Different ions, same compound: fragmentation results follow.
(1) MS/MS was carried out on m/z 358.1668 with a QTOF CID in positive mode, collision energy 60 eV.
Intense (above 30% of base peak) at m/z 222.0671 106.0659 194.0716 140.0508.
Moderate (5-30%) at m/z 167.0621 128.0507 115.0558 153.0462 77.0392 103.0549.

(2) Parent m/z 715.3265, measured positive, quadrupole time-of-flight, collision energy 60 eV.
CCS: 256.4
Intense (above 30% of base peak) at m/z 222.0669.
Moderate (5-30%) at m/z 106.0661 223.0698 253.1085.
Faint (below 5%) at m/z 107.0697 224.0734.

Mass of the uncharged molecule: 357.1595 from 358.1668 as [M+H]+, 357.1596 from 715.3265 as [2M+H]+.
FORMULA: C21H19N5O
FRAGMENTS: from the [M+H]+ precursor, 222.0671 C13H8N3O+; 194.0716 C12H8N3+; 106.0659 C7H8N+; 77.0392 C6H5+
SMILES: CN(CCc1ccncc1)C(=O)c1cnn2c(-c3ccccc3)ccnc12
